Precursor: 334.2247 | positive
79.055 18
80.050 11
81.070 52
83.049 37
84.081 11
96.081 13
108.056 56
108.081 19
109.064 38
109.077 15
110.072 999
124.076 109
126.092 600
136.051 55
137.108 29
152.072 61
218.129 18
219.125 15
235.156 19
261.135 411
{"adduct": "[M+H]+", "neutral_mass": "333.2165", "formula": "C17H27N5O2", "rdbe": "7", "smiles": "CC(C)CNC(=O)N1CCCC(CC(=O)N2CCn3nccc32)C1", "instrument": "Bruker timsTOF Pro 2", "collision_energy": "40 eV", "ccs": "184.2"}
